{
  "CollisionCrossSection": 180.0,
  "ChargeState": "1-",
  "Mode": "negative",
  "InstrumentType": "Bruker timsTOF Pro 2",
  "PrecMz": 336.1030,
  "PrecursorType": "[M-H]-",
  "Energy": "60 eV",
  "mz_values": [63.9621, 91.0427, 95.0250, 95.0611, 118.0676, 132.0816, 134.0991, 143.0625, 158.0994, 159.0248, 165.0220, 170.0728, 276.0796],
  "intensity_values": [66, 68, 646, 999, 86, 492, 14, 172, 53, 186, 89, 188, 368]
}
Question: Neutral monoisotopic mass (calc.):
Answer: 337.1096
Question: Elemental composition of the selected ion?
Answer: C15H18N3O4S-
Question: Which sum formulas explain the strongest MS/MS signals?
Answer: 276.0796 C13H14N3O2S-, 132.0816 C9H10N-, 118.0676 C8H8N-, 95.0611 C5H7N2-, 91.0427 C6H5N-
Question: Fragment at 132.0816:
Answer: C9H10N-
Question: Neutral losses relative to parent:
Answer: C2H4O2 (acetic acid) to 276.0796
Question: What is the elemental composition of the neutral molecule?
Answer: C15H19N3O4S
Question: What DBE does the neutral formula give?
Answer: 8
Question: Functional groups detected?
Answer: carboxylic acid; aniline nitrogen; sulfonamide; benzene ring; imidazole
Question: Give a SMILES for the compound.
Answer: Cc1nc(S(=O)(=O)Nc2ccc(C(C)CC(=O)O)cc2)cn1C
